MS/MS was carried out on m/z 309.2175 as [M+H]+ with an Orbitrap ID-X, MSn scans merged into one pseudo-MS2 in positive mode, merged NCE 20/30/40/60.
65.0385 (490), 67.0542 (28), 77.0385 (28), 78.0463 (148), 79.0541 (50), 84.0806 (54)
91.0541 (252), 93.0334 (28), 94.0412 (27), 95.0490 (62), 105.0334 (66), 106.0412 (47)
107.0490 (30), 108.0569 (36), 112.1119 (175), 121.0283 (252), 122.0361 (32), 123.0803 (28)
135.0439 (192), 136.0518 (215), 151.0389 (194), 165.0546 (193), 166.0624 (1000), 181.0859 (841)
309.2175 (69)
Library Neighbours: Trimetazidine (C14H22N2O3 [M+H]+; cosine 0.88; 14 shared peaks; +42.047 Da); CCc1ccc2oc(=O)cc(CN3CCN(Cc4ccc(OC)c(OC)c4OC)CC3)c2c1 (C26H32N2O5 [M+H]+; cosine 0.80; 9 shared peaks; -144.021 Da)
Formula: C17H28N2O3
Fragments: 181.0859 C10H13O3+, 166.0624 C9H10O3+, 121.0283 C7H5O2+, 91.0541 C7H7+, 65.0385 C5H5+
Smiles: CCN1CCCC1CNCc1ccc(OC)c(OC)c1OC
